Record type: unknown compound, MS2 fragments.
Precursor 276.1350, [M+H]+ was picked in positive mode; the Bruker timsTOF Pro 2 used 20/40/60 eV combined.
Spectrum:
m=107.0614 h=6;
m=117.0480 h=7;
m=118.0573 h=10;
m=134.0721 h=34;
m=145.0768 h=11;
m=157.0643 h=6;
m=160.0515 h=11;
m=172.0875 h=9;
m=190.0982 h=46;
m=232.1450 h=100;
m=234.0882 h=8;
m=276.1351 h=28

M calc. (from [M+H]+): 276.1350 - 1.0073 = 275.1277 Da
Note: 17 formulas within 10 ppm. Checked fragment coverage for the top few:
C14H17N3O3 +2.7 ppm, 93%
C12H22NO4P -3.3 ppm, 96%
C13H22ClNO3 -4.0 ppm, 72%
C10H21F3NO2P +5.5 ppm, 90%
C8H18N7O2P +6.4 ppm, 92%
Coverage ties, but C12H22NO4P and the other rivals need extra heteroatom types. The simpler C14H17N3O3 is right (+2.7 ppm; RDBE 8).
Reading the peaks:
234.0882 C11H12N3O3+, loss of propene (C3H6)
232.1450 C13H18N3O+, loss of carbon dioxide (CO2)
190.0982 C10H12N3O+, loss of C4H6O2
172.0875 C10H10N3+, loss of C4H8O3
160.0515 C8H6N3O+, loss of C6H12O2
145.0768 C9H9N2+, loss of C5H9NO3
134.0721 C7H8N3+, loss of C7H10O3
Product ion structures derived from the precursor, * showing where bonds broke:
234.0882 *n1cc2ccc(NC(=O)C(C)C(=O)O)cc2n1
232.1450 *C(C)C(=O)Nc1ccc2cn(C(C)C)nc2c1
172.0875 *Nc1ccc2cn(C(C)C)nc2c1
160.0515 *C(=O)Nc1ccc2cn(*)nc2c1
The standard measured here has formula C14H17N3O3 and structure CC(C(=O)O)C(=O)Nc1ccc2cn(C(C)C)nc2c1.
